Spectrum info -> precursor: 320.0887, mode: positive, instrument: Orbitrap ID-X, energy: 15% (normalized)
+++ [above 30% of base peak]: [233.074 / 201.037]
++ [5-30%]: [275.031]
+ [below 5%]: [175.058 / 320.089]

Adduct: [M+H]+
Formula: C15H17N3OS2
Rdbe: 9
Smiles: CCNC(=S)NNC(=O)c1csc(C)c1-c1ccccc1
